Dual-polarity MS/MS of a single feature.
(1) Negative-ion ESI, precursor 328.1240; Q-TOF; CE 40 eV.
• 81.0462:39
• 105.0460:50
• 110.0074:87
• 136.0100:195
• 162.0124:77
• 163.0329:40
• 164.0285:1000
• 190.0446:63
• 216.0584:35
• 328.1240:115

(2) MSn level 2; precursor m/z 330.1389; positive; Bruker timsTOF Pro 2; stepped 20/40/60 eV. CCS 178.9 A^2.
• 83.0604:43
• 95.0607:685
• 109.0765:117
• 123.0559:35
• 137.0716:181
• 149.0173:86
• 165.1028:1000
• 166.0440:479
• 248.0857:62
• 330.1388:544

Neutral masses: 329.1313 from 328.1240 as [M-H]-; 329.1316 from 330.1389 as [M+H]+.
FORMULA: C16H19N5OS
FRAGMENTS: from the [M+H]+ precursor, 166.0440 C7H8N3S+, 165.1028 C9H13N2O+, 137.0716 C7H9N2O+, 109.0765 C6H9N2+, 95.0607 C5H7N2+
SMILES: Cc1cc2c(NC3CCCOC3c3cnn(C)c3)ncnc2s1
